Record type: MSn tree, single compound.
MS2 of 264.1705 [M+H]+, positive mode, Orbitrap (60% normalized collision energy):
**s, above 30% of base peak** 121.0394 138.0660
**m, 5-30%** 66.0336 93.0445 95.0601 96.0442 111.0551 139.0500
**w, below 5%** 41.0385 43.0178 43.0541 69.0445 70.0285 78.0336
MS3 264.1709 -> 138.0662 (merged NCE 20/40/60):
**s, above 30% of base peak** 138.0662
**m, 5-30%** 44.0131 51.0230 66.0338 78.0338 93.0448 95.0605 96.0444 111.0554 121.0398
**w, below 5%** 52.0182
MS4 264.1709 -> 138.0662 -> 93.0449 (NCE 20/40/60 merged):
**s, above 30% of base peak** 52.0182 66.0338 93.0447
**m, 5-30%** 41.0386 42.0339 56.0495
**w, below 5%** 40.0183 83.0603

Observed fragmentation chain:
C14H22N3O2+ -(C8H14O)-> C6H8N3O+ -(CH3NO)-> C5H5N2+
Formula: C14H21N3O2
Smiles: CC(C)Nc1ccc(C(=O)NC2(C)CCOC2)cn1
